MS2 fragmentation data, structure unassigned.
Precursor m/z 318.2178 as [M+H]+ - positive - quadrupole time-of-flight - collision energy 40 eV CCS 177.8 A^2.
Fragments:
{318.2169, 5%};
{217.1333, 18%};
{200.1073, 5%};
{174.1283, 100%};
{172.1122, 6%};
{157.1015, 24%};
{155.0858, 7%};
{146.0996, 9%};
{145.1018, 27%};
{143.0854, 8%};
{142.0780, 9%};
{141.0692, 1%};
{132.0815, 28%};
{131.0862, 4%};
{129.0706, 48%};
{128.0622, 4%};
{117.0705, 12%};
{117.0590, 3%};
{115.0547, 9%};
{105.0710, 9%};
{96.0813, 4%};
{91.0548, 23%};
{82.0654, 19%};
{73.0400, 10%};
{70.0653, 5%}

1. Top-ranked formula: C18H27N3O2
2. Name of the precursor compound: 4-(aminomethyl)-N-(4-methyloxolan-3-yl)-4-phenylpiperidine-1-carboxamide
3. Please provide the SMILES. CC1COCC1NC(=O)N1CCC(CN)(c2ccccc2)CC1
